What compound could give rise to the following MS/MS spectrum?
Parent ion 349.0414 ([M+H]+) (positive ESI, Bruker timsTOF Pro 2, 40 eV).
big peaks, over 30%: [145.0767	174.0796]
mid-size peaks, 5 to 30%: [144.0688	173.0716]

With [M+H]+ as the ion type, we get M = 349.0414 - 1.0073 = 348.0341.
formula_candidates=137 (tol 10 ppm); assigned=C16H13ClN2O3S; error=+1.7 ppm; rdbe=11
Product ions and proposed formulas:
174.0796 C10H10N2O+, loss of C6H4ClO2S
173.0716 C10H9N2O+, loss of C6H5ClO2S
145.0767 C9H9N2+, loss of C7H5ClO3S
144.0688 C9H8N2+, loss of C7H6ClO3S
Each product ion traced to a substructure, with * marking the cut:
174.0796 *Nc1ccc(OC)c2cccnc12
173.0716 *Nc1ccc(OC)c2cccnc12
145.0767 *Nc1ccc(*)c2cccnc12
144.0688 *Nc1ccc(*)c2cccnc12
Formula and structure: C16H13ClN2O3S; COc1ccc(NS(=O)(=O)c2ccc(Cl)cc2)c2ncccc12
